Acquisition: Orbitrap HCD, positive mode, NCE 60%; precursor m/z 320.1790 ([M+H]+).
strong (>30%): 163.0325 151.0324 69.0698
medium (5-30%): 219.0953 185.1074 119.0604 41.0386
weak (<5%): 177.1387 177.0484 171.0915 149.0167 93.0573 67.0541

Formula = C17H25N3OS
Smiles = CCCCC(=O)NC(=S)Nc1ccccc1N1CCCCC1
